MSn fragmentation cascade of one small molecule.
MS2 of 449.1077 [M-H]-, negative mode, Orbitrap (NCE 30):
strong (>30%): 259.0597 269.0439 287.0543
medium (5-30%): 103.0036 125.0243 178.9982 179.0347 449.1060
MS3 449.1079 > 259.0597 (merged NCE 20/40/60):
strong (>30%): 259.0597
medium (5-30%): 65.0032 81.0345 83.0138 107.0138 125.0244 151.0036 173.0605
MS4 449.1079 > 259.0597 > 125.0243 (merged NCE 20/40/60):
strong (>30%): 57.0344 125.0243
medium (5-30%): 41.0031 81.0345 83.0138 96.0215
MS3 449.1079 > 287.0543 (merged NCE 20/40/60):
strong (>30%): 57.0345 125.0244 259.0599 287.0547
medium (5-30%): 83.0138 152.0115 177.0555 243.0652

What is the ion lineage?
C21H21O11- -(C7H10O6)-> C14H11O5- -(C8H6O2)-> C6H5O3-
C21H21O11- -(C6H10O5)-> C15H11O6-
1. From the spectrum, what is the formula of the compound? C21H22O11
2. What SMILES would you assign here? O=C1c2c(OC3OC(CO)C(O)C(O)C3O)cc(O)cc2OC1(O)Cc1ccc(O)cc1
3. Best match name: Hovetrichoside C
